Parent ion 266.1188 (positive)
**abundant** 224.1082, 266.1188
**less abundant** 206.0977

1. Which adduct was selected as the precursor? [M+H]+
2. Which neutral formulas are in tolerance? C14H16FNO3 (+0.4 ppm), C11H17F2NO4 (-3.9 ppm), C17H15NO2 (+4.7 ppm); 10 CHNOPSFCl formulas within 5 ppm
3. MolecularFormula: C14H16FNO3
4. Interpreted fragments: 224.1082 C12H15FNO2+; 206.0977 C12H13FNO+
5. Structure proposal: CC(=O)N1CCC(C(=O)c2cc(F)ccc2O)CC1
6. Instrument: Orbitrap ID-X
7. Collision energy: NCE 30
